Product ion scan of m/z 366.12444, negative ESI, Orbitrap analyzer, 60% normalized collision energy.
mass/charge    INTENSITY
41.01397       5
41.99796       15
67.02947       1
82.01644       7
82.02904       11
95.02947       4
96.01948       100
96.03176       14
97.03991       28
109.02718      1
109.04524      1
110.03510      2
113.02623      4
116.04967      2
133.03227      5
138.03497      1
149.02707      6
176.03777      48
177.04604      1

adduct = [M-H]-
precursor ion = C20H17FN3O3-
formula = C20H18FN3O3
groups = amide; benzene ring; aryl fluoride
smiles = Cc1cc(NC(=O)C(Cc2ccccc2)NC(=O)c2cccc(F)c2)no1
